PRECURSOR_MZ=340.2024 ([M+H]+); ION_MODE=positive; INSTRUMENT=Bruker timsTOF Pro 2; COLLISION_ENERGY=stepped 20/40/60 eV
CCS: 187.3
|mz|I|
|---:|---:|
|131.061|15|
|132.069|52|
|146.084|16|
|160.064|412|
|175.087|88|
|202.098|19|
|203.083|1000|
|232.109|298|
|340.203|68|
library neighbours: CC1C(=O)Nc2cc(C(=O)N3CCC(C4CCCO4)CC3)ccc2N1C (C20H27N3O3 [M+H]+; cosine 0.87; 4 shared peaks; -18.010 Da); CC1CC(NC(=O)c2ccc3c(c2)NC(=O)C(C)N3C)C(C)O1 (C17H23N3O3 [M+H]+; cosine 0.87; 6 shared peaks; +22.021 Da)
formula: C20H25N3O2
smiles: CC1C(=O)Nc2cc(C(=O)N3CC(C4CC4)C3C3CC3)ccc2N1C
